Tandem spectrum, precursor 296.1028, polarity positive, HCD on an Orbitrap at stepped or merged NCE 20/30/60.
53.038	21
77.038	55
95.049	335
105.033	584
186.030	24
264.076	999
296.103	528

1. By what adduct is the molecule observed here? [M+H]+
2. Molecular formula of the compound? C16H13N3O3
3. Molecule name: mebendazole
4. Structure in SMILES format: COC(=O)Nc1nc2ccc(C(=O)c3ccccc3)cc2[nH]1
